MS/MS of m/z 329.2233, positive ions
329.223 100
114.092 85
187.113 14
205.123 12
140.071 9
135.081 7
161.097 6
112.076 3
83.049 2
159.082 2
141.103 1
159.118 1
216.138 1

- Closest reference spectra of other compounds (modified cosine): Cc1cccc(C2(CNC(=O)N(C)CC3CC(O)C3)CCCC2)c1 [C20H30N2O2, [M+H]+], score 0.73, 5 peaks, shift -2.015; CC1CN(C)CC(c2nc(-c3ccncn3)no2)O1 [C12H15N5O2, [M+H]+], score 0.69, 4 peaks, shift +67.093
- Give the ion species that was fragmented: [M+H]+
- Which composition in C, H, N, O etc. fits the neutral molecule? C20H28N2O2
- Precursor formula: C20H29N2O2+
- Structure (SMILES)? O=C(NCC1CCCCC1c1ccccc1)N1CC2COCC2C1
- Which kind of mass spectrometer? Bruker timsTOF Pro 2
- Energy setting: 20 eV
- CCS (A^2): 179.8
